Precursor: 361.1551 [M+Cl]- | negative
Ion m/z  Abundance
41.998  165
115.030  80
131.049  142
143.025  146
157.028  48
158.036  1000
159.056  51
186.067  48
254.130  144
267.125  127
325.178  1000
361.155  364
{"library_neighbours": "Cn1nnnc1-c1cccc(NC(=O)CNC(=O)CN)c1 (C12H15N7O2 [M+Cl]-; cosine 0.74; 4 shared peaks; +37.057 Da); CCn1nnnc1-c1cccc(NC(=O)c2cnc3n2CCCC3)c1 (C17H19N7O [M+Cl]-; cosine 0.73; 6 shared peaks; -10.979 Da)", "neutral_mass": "326.1855", "formula": "C17H22N6O", "smiles": "CCn1nnnc1-c1cccc(NC(=O)N2CCC(C3CC3)C2)c1", "instrument": "Orbitrap ID-X, MSn scans merged into one pseudo-MS2", "collision_energy": "stepped or merged NCE 15/20/40/60"}
